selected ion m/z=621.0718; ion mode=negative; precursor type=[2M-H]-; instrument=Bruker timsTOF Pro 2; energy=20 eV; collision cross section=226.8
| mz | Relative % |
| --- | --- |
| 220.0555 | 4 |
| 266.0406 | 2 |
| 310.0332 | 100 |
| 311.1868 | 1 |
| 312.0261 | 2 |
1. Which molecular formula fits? C12H13N3O3S2
2. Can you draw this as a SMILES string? O=C(Cc1cn2ccsc2n1)NC1(C(=O)O)CCSC1
3. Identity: 3-(2-{imidazo[2,1-b][1,3]thiazol-6-yl}acetamido)thiolane-3-carboxylic acid
